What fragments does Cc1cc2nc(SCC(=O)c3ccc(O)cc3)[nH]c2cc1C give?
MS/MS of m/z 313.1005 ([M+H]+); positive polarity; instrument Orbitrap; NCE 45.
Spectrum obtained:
107.0488,0.57
121.0281,0.10
147.0914,0.12
159.0916,0.05
177.0480,0.38
178.0559,1.00
179.0638,0.14
191.0637,0.14
193.0790,0.04
219.0588,0.06
251.1180,0.03
313.1017,0.12
